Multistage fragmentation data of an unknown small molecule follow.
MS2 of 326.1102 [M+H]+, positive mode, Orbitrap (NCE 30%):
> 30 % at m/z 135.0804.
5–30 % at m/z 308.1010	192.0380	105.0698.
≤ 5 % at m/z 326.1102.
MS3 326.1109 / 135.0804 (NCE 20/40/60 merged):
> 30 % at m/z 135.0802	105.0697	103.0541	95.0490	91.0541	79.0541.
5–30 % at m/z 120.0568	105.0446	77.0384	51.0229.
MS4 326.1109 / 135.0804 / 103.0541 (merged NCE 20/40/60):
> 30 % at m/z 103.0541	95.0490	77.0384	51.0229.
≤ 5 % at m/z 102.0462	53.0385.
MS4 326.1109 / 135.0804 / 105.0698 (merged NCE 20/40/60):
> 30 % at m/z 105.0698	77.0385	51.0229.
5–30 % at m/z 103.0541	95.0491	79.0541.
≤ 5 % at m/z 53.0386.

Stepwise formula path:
C15H15F3N3O2+, minus C6H4F3N3O gives C9H11O+, minus CH4O gives C8H7+
C15H15F3N3O2+, minus C6H4F3N3O gives C9H11O+, minus CH2O gives C8H9+
1. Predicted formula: C15H14F3N3O2
2. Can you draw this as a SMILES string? COc1cccc(CCNC(=O)c2nccc(C(F)(F)F)n2)c1
